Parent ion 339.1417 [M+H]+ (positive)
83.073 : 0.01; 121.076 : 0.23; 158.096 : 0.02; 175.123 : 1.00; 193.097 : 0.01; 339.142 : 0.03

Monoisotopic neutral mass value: 338.1354
Candidate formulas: C13H24ClFN4OS (+0.3 ppm), C19H16F2N4 (+0.4 ppm), C16H17F3N4O (-3.0 ppm), C8H19ClF4N8 (-3.9 ppm); 29 CHNOPSFCl formulas within 5 ppm
Which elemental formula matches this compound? C16H17F3N4O
Peak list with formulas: 175.123 C11H15N2+, 121.076 C7H9N2+
Tentative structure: FC(F)(F)c1ccnc(OC2CCN(Cc3ccccn3)CC2)n1
MS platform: Orbitrap ID-X
Energy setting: NCE 30
